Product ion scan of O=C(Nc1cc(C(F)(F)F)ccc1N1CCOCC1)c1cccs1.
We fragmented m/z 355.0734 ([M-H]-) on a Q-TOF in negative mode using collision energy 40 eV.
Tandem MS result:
# mass	I(rel)	annotation
82.9962	999	C4H3S-
202.0125	634
227.0439	157	C10H6F3N2O-
185.0335	139	C8H4F3N2-
241.0605	55	C11H8F3N2O-
200.0201	50
286.0147	33
199.0476	30	C9H6F3N2-
182.0049	25
271.0685	22
267.0213	21	C12H6F3N2S-
